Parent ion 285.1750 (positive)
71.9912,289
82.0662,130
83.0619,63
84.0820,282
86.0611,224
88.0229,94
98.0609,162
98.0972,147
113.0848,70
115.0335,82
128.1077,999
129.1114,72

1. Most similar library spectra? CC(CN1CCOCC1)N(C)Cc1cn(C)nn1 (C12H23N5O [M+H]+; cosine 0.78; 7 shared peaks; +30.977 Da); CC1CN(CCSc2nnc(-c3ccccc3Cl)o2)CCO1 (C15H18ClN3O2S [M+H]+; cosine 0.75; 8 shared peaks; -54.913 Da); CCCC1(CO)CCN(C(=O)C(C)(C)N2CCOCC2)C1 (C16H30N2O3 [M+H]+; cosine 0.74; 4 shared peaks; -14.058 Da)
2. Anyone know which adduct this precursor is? [M+H]+
3. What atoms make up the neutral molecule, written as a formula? C13H24N4OS
4. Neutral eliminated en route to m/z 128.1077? C6H11N3S
5. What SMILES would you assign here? CC(CN1CCOCC1)Nc1nc(C(C)(C)C)ns1
6. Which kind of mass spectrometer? Bruker timsTOF Pro 2
7. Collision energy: 60 eV
8. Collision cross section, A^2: 166.2
